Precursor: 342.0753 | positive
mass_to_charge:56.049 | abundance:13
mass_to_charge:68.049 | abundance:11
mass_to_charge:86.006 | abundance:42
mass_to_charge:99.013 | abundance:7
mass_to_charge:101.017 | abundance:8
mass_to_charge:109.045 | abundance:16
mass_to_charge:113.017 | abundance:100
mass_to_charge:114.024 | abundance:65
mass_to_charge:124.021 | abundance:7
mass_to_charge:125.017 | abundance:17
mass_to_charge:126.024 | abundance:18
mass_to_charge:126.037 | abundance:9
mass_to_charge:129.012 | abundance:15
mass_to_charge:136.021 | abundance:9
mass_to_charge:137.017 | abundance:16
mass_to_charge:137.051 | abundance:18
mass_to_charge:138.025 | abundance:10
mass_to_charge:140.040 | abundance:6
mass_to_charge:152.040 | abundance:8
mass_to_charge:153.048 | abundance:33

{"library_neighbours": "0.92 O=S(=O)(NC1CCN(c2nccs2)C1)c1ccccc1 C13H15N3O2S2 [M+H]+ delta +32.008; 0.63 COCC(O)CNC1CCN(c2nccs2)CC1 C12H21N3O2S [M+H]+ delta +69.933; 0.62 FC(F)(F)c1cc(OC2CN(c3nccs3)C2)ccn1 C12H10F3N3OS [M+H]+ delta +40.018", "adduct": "[M+H]+", "candidate_formulas": "C19H13F2NOS (-1.7 ppm), C13H21ClFNO2S2 (-1.8 ppm), C14H8FN7O3 (+2.2 ppm), C14H16FN3O2S2 (+3.6 ppm); 47 CHNOPSFCl formulas within 5 ppm", "formula": "C14H16FN3O2S2", "precursor_ion": "C14H17FN3O2S2+", "smiles": "Cc1cc(S(=O)(=O)NC2CCN(c3nccs3)C2)ccc1F", "instrument": "Orbitrap ID-X", "collision_energy": "NCE 60%"}
